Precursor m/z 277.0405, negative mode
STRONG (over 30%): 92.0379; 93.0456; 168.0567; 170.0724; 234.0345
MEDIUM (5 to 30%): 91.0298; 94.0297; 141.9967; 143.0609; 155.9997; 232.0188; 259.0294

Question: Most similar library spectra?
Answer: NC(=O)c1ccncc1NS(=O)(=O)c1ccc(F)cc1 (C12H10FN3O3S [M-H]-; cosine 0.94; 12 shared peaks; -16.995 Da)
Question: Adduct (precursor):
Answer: [M-H]-
Question: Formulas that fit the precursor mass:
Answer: C11H10N4O3S (+1.5 ppm), C5H13Cl2FN6O2 (+6.0 ppm), C7H16ClFN2O4S (-9.2 ppm); 52 CHNOPSFCl formulas within 10 ppm
Question: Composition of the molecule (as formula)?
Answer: C11H10N4O3S
Question: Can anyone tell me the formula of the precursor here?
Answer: C11H9N4O3S-
Question: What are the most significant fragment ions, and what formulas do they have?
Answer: 234.0345 C10H8N3O2S-; 93.0456 C5H5N2-; 92.0379 C5H4N2-
Question: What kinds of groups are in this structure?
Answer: amide, sulfonamide, pyridine
Question: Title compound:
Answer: 3-(pyridine-3-sulfonamido)pyridine-4-carboxamide
Question: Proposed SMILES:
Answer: NC(=O)c1ccncc1NS(=O)(=O)c1cccnc1
Question: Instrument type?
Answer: Bruker timsTOF Pro 2
Question: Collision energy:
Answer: 40 eV
Question: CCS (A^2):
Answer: 155.2
